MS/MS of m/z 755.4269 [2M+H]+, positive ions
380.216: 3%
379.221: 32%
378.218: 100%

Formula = C23H27N3O2
Instrument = Bruker timsTOF Pro 2
Collision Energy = 20 eV
Ccs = 278.5
